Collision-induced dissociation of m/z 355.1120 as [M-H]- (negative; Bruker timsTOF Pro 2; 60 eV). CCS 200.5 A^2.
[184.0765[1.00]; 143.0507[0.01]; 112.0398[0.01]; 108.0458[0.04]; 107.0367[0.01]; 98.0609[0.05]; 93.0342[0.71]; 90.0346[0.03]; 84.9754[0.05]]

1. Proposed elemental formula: C19H20N2O3S
2. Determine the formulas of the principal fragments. 184.0765 C12H10NO-, 98.0609 C5H8NO-, 93.0342 C6H5O-
3. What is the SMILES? CCC(=O)N1CSCC1C(=O)Nc1cccc(Oc2ccccc2)c1
